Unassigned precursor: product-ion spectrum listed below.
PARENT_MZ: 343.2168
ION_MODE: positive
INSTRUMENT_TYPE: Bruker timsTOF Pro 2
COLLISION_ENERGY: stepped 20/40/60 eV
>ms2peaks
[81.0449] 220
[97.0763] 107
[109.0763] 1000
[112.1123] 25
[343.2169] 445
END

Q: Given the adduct [M+H]+, what is the neutral mass? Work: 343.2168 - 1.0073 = 342.2095 Da.
27 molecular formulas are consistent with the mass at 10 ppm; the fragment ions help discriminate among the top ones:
C24H26N2 -0.2 ppm, 100%
C14H24F2N8 +0.9 ppm, 100%
C16H30N4O2S +1.7 ppm, 100%
No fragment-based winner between C16H30N4O2S and C24H26N2; C16H30N4O2S is assigned (+1.7 ppm, RDBE 4).
Fragment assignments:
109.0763 C6H9N2+, loss of C10H22N2O2S
97.0763 C5H9N2+, loss of C11H22N2O2S
81.0449 C4H5N2+, loss of C12H26N2O2S
Here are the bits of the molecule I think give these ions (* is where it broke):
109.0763 *Cc1nccn1CC
97.0763 *c1nccn1CC
So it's CCC1CN(S(=O)(=O)C(C)C)CCC1NCc1nccn1CC, which fits C16H30N4O2S.
No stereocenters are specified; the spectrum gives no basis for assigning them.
